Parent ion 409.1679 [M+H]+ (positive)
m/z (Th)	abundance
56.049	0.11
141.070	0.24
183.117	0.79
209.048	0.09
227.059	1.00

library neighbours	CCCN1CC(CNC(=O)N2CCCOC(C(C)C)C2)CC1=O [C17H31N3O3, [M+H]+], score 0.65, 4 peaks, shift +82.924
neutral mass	408.1605
formula	C24H25ClN2O2
precursor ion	C24H26ClN2O2+
smiles	C(#N)c1c(Cl)cccc1OCC(O)CNC(C)(C)Cc1ccc2ccccc2c1
instrument	Orbitrap ID-X
collision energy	NCE 30%
